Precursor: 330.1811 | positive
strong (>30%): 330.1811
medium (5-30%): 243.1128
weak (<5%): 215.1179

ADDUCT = [M+H]+
CANDIDATE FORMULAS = C18H23N3O3 (-0.4 ppm), C10H25ClFN7O2 (-1.2 ppm), C10H27N5O5S (+1.6 ppm); 17 CHNOPSFCl formulas within 5 ppm
FORMULA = C18H23N3O3
SMILES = Cc1ccc2oc(N3CCC(C(=O)N4CCOCC4)CC3)nc2c1
INSTRUMENT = Orbitrap ID-X
COLLISION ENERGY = 20% (normalized)
